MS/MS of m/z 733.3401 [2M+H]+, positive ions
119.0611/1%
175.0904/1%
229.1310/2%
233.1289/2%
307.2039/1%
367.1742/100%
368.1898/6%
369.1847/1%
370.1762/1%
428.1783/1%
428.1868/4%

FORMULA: C18H21F3N4O
FRAGMENTS: 367.1742 C18H22F3N4O+
SMILES: FC(F)(F)C1CCC(CC(=O)Nc2cnn(Cc3ccncc3)c2)CC1
NAME: N-{1-[(pyridin-4-yl)methyl]-1H-pyrazol-4-yl}-2-[4-(trifluoromethyl)cyclohexyl]acetamide
INSTRUMENT: Bruker timsTOF Pro 2
COLLISION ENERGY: 20/40/60 eV combined
